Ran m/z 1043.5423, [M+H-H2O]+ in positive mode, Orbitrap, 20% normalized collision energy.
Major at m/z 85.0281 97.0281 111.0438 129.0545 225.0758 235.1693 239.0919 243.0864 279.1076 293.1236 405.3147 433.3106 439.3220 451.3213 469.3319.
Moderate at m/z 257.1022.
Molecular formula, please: C52H84O22. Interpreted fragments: 469.3319 C30H45O4+; 451.3213 C30H43O3+; 293.1236 C12H21O8+; 279.1076 C11H19O8+; 243.0864 C11H15O6+; 129.0545 C6H9O3+; 111.0438 C6H7O2+; 85.0281 C4H5O2+. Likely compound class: Prenol lipids / Triterpenoids. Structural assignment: CC1OC(OC2C(O)COC(OC3C(C)OC(OC4C(OC(=O)C56CCC(C)(C)CC5C5=CCC7C8(C)CC(O)C(O)C(C)(CO)C8C(O)CC7(C)C5(C)CC6)OCC(O)C4O)C(O)C3O)C2O)C(O)C(O)C1O.
